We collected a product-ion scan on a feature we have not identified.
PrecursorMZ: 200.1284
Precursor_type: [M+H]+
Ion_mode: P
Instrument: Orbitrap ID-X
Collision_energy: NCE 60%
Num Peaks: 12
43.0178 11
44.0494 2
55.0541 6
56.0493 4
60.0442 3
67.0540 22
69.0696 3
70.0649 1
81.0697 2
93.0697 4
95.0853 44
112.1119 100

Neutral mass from [M+H]+: 200.1284 - 1.0073 = 199.1211 Da.
The 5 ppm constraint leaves C10H17NO3 alone (+1.4 ppm, RDBE 3).
Fragment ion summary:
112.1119 C7H14N+, loss of C3H4O3
95.0853 C7H11+, loss of C3H7NO3
93.0697 C7H9+, loss of C3H9NO3
67.0540 C5H7+, loss of C5H11NO3
56.0493 C3H6N+, loss of C7H12O3
55.0541 C4H7+, loss of C6H11NO3
43.0178 C2H3O+, loss of C8H15NO2
Substructures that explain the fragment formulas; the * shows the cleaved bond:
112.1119 *NC1(*)CCCCCC1
95.0853 *C1(*)CCCCCC1
93.0697 *C1(*)CCCCCC1
Identified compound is 1-acetamidocycloheptane-1-carboxylic acid; C10H17NO3; CC(=O)NC1(C(=O)O)CCCCCC1
